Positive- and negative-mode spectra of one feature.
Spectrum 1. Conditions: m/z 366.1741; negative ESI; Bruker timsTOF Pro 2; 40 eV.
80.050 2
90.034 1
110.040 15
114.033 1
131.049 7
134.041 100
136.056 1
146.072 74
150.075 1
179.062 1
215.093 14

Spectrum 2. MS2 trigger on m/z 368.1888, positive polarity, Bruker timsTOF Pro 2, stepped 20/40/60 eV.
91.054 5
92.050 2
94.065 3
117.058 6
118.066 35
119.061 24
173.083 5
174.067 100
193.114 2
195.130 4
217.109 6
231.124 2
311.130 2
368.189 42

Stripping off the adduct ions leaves 367.1814 from 366.1741 as [M-H]-, 367.1815 from 368.1888 as [M+H]+.
formula: C20H22FN5O
fragments: from the [M+H]+ precursor, 217.109 C11H13N4O+; 195.130 C11H16FN2+; 174.067 C9H8N3O+; 118.066 C8H8N+
smiles: CC1CN(c2cccc(F)c2)CCN1C(=O)c1cc(-c2ccn(C)c2)[nH]n1
